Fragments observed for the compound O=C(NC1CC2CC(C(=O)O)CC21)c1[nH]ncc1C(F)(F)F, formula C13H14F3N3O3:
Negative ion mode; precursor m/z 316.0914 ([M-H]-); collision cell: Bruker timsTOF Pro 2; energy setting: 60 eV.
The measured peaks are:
```
(88.0007; 100)
(95.0256; 15)
(108.0065; 79)
(135.0166; 17)
(135.0202; 8)
(138.0100; 24)
(162.0311; 30)
(212.0856; 12)
```
CCS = 173.3
